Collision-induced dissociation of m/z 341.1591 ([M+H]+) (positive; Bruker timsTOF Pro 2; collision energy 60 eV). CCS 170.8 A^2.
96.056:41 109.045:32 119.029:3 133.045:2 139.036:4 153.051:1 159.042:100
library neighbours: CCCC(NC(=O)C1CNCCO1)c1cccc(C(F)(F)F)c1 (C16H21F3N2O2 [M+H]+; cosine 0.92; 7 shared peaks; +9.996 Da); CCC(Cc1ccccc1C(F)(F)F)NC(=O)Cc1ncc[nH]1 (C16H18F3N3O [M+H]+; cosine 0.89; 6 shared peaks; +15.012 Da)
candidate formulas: C16H19F3N4O (+2.1 ppm), C15H30Cl2N2S (+3.4 ppm), C15H27ClF2N2S (-9.8 ppm); 50 CHNOPSFCl formulas within 10 ppm
formula: C16H19F3N4O
fragments: 159.042 C8H6F3+, 139.036 C8H5F2+, 119.029 C8H4F+, 109.045 C7H6F+, 96.056 C4H6N3+
rdbe: 8
smiles: CCC(Cc1ccc(C(F)(F)F)cc1)C(=O)NC(C)c1nc[nH]n1
